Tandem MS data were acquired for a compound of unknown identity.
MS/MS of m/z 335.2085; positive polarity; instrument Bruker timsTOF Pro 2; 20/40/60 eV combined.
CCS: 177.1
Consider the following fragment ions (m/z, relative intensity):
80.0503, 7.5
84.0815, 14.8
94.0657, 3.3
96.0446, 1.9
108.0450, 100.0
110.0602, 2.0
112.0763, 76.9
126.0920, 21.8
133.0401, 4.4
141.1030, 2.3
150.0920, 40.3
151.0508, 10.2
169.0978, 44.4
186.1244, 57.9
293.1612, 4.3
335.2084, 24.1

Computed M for [M+H]+: 335.2085 - 1.0073 = 334.2012
20 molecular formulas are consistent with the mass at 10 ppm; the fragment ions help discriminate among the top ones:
C10H26N10OS +0.1 ppm, 99%
C17H26N4O3 +2.2 ppm, 100%
C11H27N8O2P +5.3 ppm, 96%
C10H23FN10O2 +6.8 ppm, 96%
C22H26N2O -9.8 ppm, 70%
Result: C17H26N4O3 (+2.2 ppm, RDBE 7). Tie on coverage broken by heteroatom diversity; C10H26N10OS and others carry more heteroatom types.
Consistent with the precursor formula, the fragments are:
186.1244 C8H16N3O2+, loss of C9H11NO
169.0978 C8H13N2O2+, loss of C9H14N2O
150.0920 C9H12NO+, loss of C8H15N3O2
112.0763 C6H10NO+, loss of C11H17N3O2
108.0450 C6H6NO+, loss of C11H21N3O2
Likely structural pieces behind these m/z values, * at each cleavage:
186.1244 *NC(=O)N1CCC(C(=O)NC)CC1
169.0978 *C(=O)N1CCC(C(=O)NC)CC1
150.0920 *Cc1ccc(OC(C)C)nc1
108.0450 *Cc1ccc(O*)nc1
Record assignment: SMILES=CNC(=O)C1CCN(C(=O)NCc2ccc(OC(C)C)nc2)CC1; formula=C17H26N4O3
